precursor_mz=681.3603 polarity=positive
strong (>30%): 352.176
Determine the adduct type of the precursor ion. [2M+Na]+
State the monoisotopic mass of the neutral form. 329.1852
What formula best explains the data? C17H23N5O2
MS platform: Bruker timsTOF Pro 2
Which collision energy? 20/40/60 eV combined
CCS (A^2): 258.0
